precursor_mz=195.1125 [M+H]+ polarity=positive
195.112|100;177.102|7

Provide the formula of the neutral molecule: C10H14N2O2. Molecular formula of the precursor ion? C10H15N2O2+. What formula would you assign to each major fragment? 177.102 C10H13N2O+. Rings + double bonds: 5. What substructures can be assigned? carboxylic acid; pyrazole. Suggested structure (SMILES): c1(C(=O)O)cc(C2CCCCC2)[nH]n1. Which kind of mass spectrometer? Orbitrap ID-X. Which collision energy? NCE 20.
